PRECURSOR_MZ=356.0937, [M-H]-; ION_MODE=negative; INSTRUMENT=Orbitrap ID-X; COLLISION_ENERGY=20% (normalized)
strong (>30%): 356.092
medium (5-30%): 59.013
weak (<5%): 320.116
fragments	320.116 C16H19ClN3O2-, 59.013 C2H3O2-
formula	C16H21Cl2N3O2
groups	carboxylic acid, aniline nitrogen, benzene ring, imidazole
smiles	Cn1c(CCCC(=O)O)nc2cc(N(CCCl)CCCl)ccc21
name	Bendamustine
